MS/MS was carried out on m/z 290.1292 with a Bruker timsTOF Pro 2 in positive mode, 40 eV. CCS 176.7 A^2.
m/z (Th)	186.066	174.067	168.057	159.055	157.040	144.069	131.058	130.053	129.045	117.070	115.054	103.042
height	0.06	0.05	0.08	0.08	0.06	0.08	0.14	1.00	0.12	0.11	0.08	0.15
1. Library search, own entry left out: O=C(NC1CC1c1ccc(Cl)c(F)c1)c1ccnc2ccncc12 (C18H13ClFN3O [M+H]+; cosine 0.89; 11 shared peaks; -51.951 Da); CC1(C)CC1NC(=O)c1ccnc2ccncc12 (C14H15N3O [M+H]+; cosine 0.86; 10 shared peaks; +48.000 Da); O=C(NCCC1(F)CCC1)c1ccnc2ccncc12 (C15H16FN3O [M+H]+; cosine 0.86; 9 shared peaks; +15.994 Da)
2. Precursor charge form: [M+H]+
3. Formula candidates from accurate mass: C18H15N3O (+1.4 ppm), C15H16FN3O2 (-2.5 ppm), C8H21F2N5S2 (+4.4 ppm), C13H15F4N3 (+5.9 ppm), C11H20N3O4P (+9.6 ppm); 26 CHNOPSFCl formulas within 10 ppm
4. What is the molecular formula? C18H15N3O
5. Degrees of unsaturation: 13
6. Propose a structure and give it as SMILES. O=C(NC1CC1c1ccccc1)c1ccnc2ccncc12
